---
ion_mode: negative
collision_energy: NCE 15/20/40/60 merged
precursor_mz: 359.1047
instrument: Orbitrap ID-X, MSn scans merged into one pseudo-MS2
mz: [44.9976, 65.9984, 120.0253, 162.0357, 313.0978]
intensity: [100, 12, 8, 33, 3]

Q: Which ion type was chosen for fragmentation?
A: [M+HCOO]-
Q: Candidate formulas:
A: C9H16F6N2O3 (0.0 ppm), C17H15FN2O3 (-0.6 ppm), C11H23ClN2O4S (-0.7 ppm), C10H15FN8OS (-2.7 ppm), C13H24Cl2O4 (+4.2 ppm); 28 CHNOPSFCl formulas within 5 ppm
Q: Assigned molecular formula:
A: C17H15FN2O3
Q: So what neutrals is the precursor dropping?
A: CH2O2 (formic acid from the adduct) to 313.0978
Q: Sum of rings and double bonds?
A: 11
Q: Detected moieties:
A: amide, benzene ring, furan, aryl fluoride
Q: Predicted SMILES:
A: Cc1cc(C(=O)NCc2cc(-c3ccc(F)cc3)on2)c(C)o1
